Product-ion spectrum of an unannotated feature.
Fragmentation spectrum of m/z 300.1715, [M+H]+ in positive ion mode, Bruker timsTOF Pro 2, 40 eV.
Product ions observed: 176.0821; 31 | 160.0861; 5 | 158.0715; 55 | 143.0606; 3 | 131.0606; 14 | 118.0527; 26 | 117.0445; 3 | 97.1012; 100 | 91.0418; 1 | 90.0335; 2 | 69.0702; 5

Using [M+H]+, the arithmetic 300.1715 - 1.0073 gives 299.1642 Da for M.
Accurate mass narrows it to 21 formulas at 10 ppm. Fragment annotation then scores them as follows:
C8H23FN7O2P +2.5 ppm, 91%
C17H21N3O2 +2.8 ppm, 97%
C12H22ClN7 +5.7 ppm, 67%
C10H18FN9O +8.0 ppm, 74%
Of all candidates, C17H21N3O2 explains the product ions best (+2.8 ppm, RDBE 9).
Top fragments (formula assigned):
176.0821 C9H10N3O+, loss of C8H12O
158.0715 C9H8N3+, loss of C8H14O2
131.0606 C8H7N2+, loss of C9H15NO2
118.0527 C7H6N2+, loss of C10H16NO2
97.1012 C7H13+, loss of C10H9N3O2
Fragment-to-structure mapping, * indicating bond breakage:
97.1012 *C1(CC)CCCC1
Thus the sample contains N-{2-[5-(1-ethylcyclopentyl)-1,2,4-oxadiazol-3-yl]phenyl}acetamide (C17H21N3O2), drawn as CCC1(c2nc(-c3ccccc3NC(C)=O)no2)CCCC1.
